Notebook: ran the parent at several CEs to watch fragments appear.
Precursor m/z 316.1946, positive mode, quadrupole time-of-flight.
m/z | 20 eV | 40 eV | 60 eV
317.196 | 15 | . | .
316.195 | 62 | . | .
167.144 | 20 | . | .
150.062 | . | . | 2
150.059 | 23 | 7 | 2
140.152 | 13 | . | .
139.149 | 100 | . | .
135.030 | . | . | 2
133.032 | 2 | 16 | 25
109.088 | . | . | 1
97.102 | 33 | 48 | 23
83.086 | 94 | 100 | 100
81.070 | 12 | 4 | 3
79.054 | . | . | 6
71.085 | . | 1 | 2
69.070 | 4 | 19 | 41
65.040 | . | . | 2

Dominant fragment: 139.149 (C10H19+) at low energy, 83.086 (C6H11+) at high energy.
Question: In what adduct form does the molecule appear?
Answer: [M+H]+
Question: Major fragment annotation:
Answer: 167.144 C11H19O+, 150.059 C5H12NO2S+, 139.149 C10H19+, 133.032 C5H9O2S+, 97.102 C7H13+, 83.086 C6H11+, 81.070 C6H9+, 69.070 C5H9+
Question: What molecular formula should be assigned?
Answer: C16H29NO3S
Question: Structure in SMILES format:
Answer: C(=O)(NCC1CCS(=O)(=O)C1)C1CCC(CCCC)CC1
